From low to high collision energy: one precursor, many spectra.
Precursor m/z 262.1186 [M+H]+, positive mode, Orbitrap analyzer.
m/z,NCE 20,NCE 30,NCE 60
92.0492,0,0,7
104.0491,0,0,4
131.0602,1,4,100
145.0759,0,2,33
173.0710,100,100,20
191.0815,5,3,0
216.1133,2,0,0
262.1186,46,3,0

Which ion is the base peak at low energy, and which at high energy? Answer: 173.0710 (C10H9N2O+) and 131.0602 (C8H7N2+), respectively.
formula: C13H15N3O3
smiles: CC(NC(=O)CCc1nc2ccccc2[nH]1)C(=O)O
